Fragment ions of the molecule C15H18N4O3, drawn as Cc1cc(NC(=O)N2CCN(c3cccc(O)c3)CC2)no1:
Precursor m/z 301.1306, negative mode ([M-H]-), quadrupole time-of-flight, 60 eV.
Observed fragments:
|mass/charge|RelativeIntensity|Annotation|
|:-:|:-:|:-:|
|93.0322|13||
|93.0341|10||
|96.0307|11||
|107.0365|23||
|107.0527|15|C7H7O-|
|108.0465|19|C6H6NO-|
|118.0328|31|C7H4NO-|
|120.0451|100||
|122.0624|13|C7H8NO-|
|123.0192|21||
|132.0447|40||
|134.0607|4||
|177.1037|12||
Ion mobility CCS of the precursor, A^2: 181.1
